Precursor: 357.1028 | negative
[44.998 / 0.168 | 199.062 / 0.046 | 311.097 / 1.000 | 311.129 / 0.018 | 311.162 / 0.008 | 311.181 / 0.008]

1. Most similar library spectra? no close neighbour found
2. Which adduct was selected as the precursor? [M+HCOO]-
3. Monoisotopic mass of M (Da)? 312.1045
4. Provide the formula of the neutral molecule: C16H16N4OS
5. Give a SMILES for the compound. Cc1cc(C(=O)NCc2ccc(-n3ccnc3)nc2)sc1C
6. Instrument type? Orbitrap ID-X
7. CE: NCE 15%
